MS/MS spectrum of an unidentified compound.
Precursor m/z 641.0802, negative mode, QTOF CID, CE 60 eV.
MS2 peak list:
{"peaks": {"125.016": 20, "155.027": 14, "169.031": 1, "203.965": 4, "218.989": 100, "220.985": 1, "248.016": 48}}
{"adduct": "[2M-H]-", "formula": "C12H16ClNO5S", "groups": "carboxylic acid, methoxy, sulfonamide, benzene ring, aryl chloride", "smiles": "COc1cc(C)c(S(=O)(=O)N(C)C(C)C(=O)O)cc1Cl"}
